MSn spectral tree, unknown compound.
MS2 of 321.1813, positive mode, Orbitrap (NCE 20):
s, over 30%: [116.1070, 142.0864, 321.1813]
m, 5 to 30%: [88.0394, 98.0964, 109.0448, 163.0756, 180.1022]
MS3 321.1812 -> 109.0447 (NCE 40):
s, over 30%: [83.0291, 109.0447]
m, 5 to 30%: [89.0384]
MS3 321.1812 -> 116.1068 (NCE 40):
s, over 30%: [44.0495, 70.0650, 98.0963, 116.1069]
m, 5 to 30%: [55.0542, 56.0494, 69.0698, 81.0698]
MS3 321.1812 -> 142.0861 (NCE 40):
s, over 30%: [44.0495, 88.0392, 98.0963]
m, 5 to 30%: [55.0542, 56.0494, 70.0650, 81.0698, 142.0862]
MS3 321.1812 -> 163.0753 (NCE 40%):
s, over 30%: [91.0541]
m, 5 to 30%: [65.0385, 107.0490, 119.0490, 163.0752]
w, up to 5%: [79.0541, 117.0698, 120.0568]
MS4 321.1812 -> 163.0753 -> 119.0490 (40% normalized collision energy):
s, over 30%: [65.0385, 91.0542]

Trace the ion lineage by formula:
C17H25N2O4+ -(C11H11NO3)-> C6H14NO+
C17H25N2O4+ -(C10H13NO2)-> C7H12NO2+
C17H25N2O4+ -(C7H14N2O2)-> C10H11O2+ -(C2H4O)-> C8H7O+
Adduct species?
[M+H]+
Give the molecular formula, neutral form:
C17H24N2O4
Q: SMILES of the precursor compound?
O=C(NCCc1ccc2c(c1)OCCO2)N1CCCC(CO)C1
